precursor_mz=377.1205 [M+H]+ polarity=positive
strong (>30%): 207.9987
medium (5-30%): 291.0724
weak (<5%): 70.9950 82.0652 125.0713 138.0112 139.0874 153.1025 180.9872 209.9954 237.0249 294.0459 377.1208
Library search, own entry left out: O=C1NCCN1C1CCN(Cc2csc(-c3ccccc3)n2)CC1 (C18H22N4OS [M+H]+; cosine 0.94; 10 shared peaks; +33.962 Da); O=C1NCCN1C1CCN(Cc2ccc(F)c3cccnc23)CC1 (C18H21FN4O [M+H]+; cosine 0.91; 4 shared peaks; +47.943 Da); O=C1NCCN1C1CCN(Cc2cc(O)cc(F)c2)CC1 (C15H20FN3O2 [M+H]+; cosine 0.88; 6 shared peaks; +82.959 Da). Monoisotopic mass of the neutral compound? 376.1125. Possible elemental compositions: C18H21ClN4OS (+2.0 ppm), C20H18F2O5 (+2.6 ppm), C15H19ClF2N4O3 (+4.9 ppm), C15H18F6O4 (+6.1 ppm); 135 CHNOPSFCl formulas within 10 ppm. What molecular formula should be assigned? C18H21ClN4OS. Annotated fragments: 291.0724 C15H16ClN2S+; 207.9987 C10H7ClNS+; 125.0713 C6H9N2O+. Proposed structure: O=C1NCCN1C1CCN(Cc2csc(-c3ccc(Cl)cc3)n2)CC1. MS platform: Bruker timsTOF Pro 2. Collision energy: 40 eV. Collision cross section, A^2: 190.2.
